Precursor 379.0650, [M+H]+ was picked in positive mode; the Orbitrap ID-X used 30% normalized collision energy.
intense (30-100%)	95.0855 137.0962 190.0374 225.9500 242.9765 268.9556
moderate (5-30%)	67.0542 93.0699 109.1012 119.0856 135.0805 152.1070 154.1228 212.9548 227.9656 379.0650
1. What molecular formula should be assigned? C17H19BrN2O3
2. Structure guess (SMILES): C(=O)(NN=Cc1cc2c(cc1Br)OCO2)C1C2CCCCC21C
